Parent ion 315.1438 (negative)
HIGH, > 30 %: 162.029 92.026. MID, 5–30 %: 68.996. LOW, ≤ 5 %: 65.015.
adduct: [M-H]-
formula: C14H19F3N4O
fragments: 162.029 C5H3F3N3-, 92.026 C4H2N3-, 68.996 CF3-
groups: lactam; pyrimidine; trifluoromethyl
smiles: CC(C)(C)C1NC(=O)CCC1Nc1nccc(C(F)(F)F)n1
instrument: Bruker timsTOF Pro 2
collision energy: 60 eV
ccs: 170.5
